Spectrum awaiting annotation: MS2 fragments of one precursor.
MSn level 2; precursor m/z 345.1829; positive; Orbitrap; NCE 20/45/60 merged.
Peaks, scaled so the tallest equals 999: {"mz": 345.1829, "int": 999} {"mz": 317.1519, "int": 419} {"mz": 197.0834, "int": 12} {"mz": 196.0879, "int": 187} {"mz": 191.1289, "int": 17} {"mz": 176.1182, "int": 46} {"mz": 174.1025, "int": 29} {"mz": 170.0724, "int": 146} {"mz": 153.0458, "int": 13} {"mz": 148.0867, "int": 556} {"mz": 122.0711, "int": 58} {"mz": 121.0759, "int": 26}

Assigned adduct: [M+H]+. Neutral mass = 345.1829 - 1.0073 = 344.1756 Da.
formula_candidates=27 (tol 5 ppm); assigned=C17H21FN6O; error=-1.3 ppm; rdbe=10
Interpretation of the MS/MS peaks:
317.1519 C15H18FN6O+, loss of ethylene (C2H4)
196.0879 C9H11FN3O+, loss of C8H11N3
176.1182 C10H14N3+, loss of C7H8FN3O
170.0724 C7H9FN3O+, loss of C10H13N3
148.0867 C8H10N3+, loss of C9H12FN3O
122.0711 C6H8N3+, loss of C11H14FN3O
Fragmentation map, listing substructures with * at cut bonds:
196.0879 *CCN(CC*)c1nc(C)c(F)c(=O)[nH]1
148.0867 *N(*)c1cc(C2CCC2)ncn1
Structure: Cc1nc(N2CCN(c3cc(C4CCC4)ncn3)CC2)[nH]c(=O)c1F (C17H21FN6O).
